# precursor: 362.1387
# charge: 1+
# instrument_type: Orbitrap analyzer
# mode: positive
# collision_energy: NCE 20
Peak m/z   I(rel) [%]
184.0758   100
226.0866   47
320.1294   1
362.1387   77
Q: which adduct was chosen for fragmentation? [M+H]+. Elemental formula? C22H19NO4. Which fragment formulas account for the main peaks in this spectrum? 226.0866 C14H12NO2+; 184.0758 C12H10NO+. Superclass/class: Diphenylmethanes. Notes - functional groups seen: ester, benzene ring, pyridine. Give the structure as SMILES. CC(=O)Oc1ccc(C(c2ccc(OC(C)=O)cc2)c2ccccn2)cc1. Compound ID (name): bisacodyl.
